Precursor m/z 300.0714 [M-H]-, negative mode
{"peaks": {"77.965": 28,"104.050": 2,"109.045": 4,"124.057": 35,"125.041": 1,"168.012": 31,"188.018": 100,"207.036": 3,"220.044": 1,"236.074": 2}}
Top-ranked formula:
C13H16FNO4S
Interpreted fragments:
207.036 C10H9NO2S-, 188.018 C7H7FNO2S-, 168.012 C7H6NO2S-, 109.045 C7H6F-, 77.965 NO2S-
Substructures:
carboxylic acid; sulfonamide; benzene ring; aryl fluoride
Which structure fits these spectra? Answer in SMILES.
Cc1ccc(F)c(S(=O)(=O)NC2(CC(=O)O)CCC2)c1
Instrument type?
Bruker timsTOF Pro 2
CE:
40 eV
Collision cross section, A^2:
163.1
